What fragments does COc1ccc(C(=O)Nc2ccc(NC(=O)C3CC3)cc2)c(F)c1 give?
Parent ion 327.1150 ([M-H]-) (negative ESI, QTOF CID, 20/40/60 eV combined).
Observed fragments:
strong (>30%): 201.067 327.115
medium (5-30%): 105.034 125.040
weak (<5%): 75.023 110.017 133.038 133.046 202.075 292.084
